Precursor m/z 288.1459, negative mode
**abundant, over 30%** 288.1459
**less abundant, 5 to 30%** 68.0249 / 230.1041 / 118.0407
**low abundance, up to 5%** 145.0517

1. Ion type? [M-H]-
2. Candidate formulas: C11H23ClF3N3 (-0.3 ppm), C9H20ClN9 (+0.5 ppm), C14H19N5O2 (-2.4 ppm); 6 CHNOPSFCl formulas within 5 ppm
3. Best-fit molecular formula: C14H19N5O2
4. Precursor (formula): C14H18N5O2-
5. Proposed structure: CC(C)(O)C(C)(C)NC(=O)c1ccc(-n2cncn2)nc1
6. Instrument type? Orbitrap ID-X
7. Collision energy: NCE 20%
